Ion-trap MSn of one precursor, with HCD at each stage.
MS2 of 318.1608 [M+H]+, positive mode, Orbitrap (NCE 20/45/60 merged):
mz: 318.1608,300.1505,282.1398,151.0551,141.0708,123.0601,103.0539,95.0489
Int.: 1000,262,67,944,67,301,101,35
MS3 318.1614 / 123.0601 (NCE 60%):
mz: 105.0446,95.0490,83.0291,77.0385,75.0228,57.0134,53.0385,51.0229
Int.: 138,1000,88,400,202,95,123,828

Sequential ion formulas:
C17H21FN3O2+, minus C9H13N3O2 gives C8H8F+
1. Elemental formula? C17H20FN3O2
2. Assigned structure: Cc1cc(C(=O)Nc2cc(C3CCOCC3)[nH]n2)cc(C)c1F
